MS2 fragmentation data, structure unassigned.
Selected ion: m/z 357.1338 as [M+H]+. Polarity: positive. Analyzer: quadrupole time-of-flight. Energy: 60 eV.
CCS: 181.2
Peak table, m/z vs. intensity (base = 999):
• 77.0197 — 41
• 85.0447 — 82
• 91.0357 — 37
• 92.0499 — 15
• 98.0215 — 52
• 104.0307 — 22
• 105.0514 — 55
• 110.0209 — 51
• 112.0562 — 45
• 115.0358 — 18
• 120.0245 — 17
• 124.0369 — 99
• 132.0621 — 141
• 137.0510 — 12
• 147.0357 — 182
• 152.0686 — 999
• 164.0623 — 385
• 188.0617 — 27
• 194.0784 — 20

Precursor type [M+H]+; M(neutral) = 357.1338 - 1.0073 = 356.1265 Da.
88 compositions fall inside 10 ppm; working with C16H16F4N4O (+1.4 ppm; RDBE 9).
Fragment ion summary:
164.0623 C8H7FN3+, loss of C8H10F3NO
152.0686 C6H9F3N+, loss of C10H8FN3O
147.0357 C8H4FN2+, loss of C8H13F3N2O
132.0621 C6H8F2N+, loss of C10H9F2N3O
124.0369 C4H5F3N+, loss of C12H12FN3O
Which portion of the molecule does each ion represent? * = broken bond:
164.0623 *Nc1ncnc2ccc(F)cc12
152.0686 *C1CCC(C(F)(F)F)N(*)C1
147.0357 *c1ncnc2ccc(F)cc12
Structure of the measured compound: 1-{5-[(6-fluoroquinazolin-4-yl)amino]-2-(trifluoromethyl)piperidin-1-yl}ethan-1-one, C16H16F4N4O, CC(=O)N1CC(Nc2ncnc3ccc(F)cc23)CCC1C(F)(F)F.
